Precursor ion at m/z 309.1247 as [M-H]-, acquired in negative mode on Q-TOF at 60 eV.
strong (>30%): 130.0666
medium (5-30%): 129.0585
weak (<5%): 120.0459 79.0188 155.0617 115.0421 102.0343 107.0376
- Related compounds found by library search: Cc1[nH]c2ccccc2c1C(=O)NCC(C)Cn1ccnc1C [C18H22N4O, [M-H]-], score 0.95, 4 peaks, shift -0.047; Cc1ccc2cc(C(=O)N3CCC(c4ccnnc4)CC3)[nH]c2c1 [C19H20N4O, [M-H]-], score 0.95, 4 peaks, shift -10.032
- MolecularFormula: C18H18N2O3
- How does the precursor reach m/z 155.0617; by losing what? C8H10O3
- Can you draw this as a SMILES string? Cc1[nH]c2ccccc2c1C(=O)N1CCOC(c2ccco2)C1
- What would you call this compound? 3-[2-(furan-2-yl)morpholine-4-carbonyl]-2-methyl-1H-indole
